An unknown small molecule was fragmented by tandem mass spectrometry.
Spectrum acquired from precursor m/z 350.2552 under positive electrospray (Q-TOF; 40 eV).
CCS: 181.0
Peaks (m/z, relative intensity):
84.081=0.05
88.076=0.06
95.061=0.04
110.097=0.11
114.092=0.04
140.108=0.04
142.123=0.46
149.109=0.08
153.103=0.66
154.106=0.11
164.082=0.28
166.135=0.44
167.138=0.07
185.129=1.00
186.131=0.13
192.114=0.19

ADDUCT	[M+H]+
FORMULA	C18H31N5O2
SMILES	C1CN(CCOC)CCC1NC(=O)N1CCC(c2cncn2C)CC1
